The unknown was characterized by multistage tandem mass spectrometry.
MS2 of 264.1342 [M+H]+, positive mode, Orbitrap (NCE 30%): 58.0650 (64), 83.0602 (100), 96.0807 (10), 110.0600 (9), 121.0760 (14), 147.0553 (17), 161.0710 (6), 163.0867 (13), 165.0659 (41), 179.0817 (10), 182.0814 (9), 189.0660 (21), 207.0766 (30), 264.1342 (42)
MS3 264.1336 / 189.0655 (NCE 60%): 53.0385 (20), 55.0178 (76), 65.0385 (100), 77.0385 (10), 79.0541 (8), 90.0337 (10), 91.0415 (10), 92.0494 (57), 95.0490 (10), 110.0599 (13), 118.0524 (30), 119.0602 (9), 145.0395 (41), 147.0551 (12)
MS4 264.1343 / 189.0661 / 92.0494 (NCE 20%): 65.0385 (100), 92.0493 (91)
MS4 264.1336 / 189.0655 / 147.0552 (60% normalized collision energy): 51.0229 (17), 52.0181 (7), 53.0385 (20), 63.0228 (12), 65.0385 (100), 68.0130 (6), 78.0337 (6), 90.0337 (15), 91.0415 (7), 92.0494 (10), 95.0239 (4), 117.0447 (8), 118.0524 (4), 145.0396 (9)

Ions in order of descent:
C13H18N3O3+, minus C3H9NO gives C10H9N2O2+, minus C4H3NO2 gives C6H6N+
C13H18N3O3+, minus C3H9NO gives C10H9N2O2+, minus C2H2O gives C8H7N2O+
Formula	C13H17N3O3
Smiles	Cn1nccc1C1C(C(=O)O)CCC(=O)N1C1CC1
